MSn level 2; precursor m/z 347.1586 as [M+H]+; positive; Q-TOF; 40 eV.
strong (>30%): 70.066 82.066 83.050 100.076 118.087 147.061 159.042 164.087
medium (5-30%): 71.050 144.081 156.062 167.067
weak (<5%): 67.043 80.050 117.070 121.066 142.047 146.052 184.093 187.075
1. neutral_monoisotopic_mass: 346.1504
2. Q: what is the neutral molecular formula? C16H21F3N2O3
3. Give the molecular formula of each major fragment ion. 159.042 C8H6F3+, 118.087 C5H12NO2+, 100.076 C5H10NO+, 83.050 C5H7O+, 82.066 C5H8N+
4. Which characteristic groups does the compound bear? alcohol; urea; benzene ring; trifluoromethyl
5. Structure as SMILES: CC(Cc1ccccc1C(F)(F)F)NC(=O)NCC1(O)CCOC1
